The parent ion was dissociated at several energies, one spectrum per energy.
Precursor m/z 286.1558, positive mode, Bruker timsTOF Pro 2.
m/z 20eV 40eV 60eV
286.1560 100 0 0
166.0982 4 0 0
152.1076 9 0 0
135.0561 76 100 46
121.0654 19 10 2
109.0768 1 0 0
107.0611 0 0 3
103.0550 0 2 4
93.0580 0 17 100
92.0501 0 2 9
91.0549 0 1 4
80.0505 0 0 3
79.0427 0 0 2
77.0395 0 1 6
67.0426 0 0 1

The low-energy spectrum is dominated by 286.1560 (C16H20N3O2+), the high-energy spectrum by 93.0580 (C6H7N+).
Adduct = [M+H]+
Fragments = 135.0561 C7H7N2O+, 121.0654 C8H9O+, 93.0580 C6H7N+
Formula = C16H19N3O2
Smiles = CC(c1cccc(O)c1)N(C)C(=O)NCc1cccnc1
